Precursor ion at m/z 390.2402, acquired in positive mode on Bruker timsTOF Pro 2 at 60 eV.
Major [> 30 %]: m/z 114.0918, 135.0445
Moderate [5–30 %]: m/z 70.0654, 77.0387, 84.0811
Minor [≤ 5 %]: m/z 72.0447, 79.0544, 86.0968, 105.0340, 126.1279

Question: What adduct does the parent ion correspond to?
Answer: [M+H]+
Question: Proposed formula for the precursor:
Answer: C21H32N3O4+
Question: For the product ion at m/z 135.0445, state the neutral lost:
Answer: C13H25N3O2
Question: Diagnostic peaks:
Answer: 135.0445 = methylenedioxybenzyl or methoxybenzoyl; 77.0387 = phenyl
Question: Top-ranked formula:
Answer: C21H31N3O4
Question: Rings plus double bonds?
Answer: 8
Question: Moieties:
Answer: amide, tertiary amine, benzene ring, morpholine
Question: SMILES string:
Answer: C1COCCN1CCN(CC(=O)NCc1ccc2c(c1)OCO2)C1CCCC1
